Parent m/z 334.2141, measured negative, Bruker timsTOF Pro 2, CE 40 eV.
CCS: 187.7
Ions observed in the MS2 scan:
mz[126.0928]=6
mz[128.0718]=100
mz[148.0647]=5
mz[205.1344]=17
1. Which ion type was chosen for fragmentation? [M-H]-
2. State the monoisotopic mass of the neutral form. 335.2209
3. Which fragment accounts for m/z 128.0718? C6H10NO2-
4. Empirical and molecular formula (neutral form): C18H29N3O3
5. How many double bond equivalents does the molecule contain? 6
6. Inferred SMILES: Cc1nn(CC(C)C)c(C)c1CCC(=O)N1CCCCC1C(=O)O
